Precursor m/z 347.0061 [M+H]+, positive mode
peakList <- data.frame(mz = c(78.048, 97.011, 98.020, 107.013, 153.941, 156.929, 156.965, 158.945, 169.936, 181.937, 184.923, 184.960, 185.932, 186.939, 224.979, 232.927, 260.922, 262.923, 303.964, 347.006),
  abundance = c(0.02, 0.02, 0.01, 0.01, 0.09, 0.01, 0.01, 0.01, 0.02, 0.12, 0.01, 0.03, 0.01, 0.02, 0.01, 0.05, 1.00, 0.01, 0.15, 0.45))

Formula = C12H15BrN2O3S
Fragments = 303.964 C10H11BrNO3S+, 260.922 C8H6BrO3S+, 232.927 C7H6BrO2S+, 181.937 C7H3BrO+, 153.941 C6H3Br+
Smiles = CS(=O)(=O)c1ccc(Br)c(C(=O)N2CCNCC2)c1
Instrument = Bruker timsTOF Pro 2
Collision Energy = 20/40/60 eV combined
Ccs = 195.4
